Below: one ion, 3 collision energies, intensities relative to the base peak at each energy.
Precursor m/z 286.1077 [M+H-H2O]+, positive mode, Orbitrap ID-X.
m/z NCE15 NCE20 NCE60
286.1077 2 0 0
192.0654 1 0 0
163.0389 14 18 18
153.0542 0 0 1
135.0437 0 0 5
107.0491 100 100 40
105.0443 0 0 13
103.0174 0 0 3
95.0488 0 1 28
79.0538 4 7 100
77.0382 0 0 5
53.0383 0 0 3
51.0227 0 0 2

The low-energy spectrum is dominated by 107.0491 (C7H7O+), the high-energy spectrum by 79.0538 (C6H7+).
Q: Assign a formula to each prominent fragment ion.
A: 163.0389 C9H7O3+; 107.0491 C7H7O+; 95.0488 C6H7O+; 79.0538 C6H7+
Q: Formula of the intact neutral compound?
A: C16H17NO5
Q: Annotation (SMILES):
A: COC(=O)c1ccc(C(=O)NCCC(O)c2ccco2)cc1
